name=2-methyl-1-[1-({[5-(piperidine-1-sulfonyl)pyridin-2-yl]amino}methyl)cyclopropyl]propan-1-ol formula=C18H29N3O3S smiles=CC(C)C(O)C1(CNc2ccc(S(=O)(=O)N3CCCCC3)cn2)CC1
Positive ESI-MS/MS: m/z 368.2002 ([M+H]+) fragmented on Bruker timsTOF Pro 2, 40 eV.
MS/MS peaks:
Dominant [above 30% of base peak]: 84.081 [C5H10N+], 109.102 [C8H13+], 133.077, 149.072, 219.150 [C13H19N2O+], 254.096 [C11H16N3O2S+], 350.190 [C18H28N3O2S+]
Intermediate [5-30%]: 67.054 [C5H7+], 81.070 [C6H9+], 197.038, 242.096 [C10H16N3O2S+], 280.112 [C13H18N3O2S+]
